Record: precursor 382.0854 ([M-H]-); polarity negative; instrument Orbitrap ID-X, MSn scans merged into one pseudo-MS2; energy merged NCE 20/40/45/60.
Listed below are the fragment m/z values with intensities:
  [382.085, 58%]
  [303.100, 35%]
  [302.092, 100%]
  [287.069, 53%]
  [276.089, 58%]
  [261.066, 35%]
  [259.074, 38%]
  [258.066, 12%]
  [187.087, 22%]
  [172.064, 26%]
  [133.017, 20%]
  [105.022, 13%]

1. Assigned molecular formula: C19H17N3O4S
2. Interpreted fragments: 187.087 C11H11N2O-
3. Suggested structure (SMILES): COc1cc(C#N)ccc1S(=O)(=O)Nc1ccc2c(c1)cc(C)c(=O)n2C
4. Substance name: NI-57
